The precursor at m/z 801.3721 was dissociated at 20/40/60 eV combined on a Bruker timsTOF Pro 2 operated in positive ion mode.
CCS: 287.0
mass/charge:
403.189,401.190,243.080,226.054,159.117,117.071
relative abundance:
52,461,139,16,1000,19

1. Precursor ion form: [2M+H]+
2. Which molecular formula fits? C22H28N2O3S
3. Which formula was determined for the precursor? C44H57N4O6S2+
4. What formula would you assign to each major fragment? 243.080 C10H15N2O3S+; 159.117 C12H15+
5. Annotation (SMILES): Cc1ccc(S(=O)(=O)N(C)C)cc1C(=O)NC(C)c1ccc2c(c1)CCCC2
